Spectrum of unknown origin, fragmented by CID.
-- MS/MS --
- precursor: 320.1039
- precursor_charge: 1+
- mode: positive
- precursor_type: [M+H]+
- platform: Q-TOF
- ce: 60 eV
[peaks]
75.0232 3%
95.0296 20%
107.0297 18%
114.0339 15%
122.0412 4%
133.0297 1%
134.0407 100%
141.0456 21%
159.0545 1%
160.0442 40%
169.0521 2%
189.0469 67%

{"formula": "C15H14FN3O4", "smiles": "O=C(O)C1CN(C(=O)c2ccn(-c3ccccc3F)n2)CCO1"}
